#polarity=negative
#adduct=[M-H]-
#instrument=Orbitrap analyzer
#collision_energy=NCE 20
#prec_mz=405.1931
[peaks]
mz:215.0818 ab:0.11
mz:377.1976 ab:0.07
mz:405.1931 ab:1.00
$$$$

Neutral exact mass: 406.2005. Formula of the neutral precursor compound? C23H26N4O3. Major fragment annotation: 377.1976 C22H25N4O2-, 215.0818 C12H11N2O2-. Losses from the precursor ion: CO (carbon monoxide) to 377.1976. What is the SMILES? c1cc(C(=O)N2CCCC2)ccc1NC(=O)C(=O)N1CCN(c2ccccc2)CC1.
